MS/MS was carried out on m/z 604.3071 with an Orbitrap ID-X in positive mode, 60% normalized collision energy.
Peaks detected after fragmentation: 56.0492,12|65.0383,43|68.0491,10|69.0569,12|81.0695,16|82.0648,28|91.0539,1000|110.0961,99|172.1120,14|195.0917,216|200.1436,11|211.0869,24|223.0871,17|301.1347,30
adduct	[M+H]+
formula	C40H37N5O
smiles	c1ccc(Cn2c(-c3ccc(OCC(C4CCNCC4)n4c(-c5ccccc5)nc5ccccc54)cc3)nc3ccccc32)cc1
name	Deltarasin
